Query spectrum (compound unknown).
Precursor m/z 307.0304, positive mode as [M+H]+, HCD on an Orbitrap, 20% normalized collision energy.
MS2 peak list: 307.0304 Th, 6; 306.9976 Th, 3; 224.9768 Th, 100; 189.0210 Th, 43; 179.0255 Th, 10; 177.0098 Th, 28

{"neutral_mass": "306.0230", "precursor_ion": "C14H12ClN2O2S+", "fragments": "224.9768 C10H6ClO2S+", "formula": "C14H11ClN2O2S", "rdbe": "10", "groups": "benzene ring, pyrazole, aryl chloride", "smiles": "Cc1ccn(S(=O)(=O)c2ccc(Cl)c3ccccc23)n1"}
